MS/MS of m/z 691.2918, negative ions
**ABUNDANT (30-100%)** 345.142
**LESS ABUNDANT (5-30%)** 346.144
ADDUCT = [2M-H]-
NEUTRAL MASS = 346.1493
FORMULA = C19H20F2N2O2
FRAGMENTS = 345.142 C19H19F2N2O2-
RDBE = 10
INSTRUMENT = Bruker timsTOF Pro 2
COLLISION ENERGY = 40 eV
CCS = 260.2
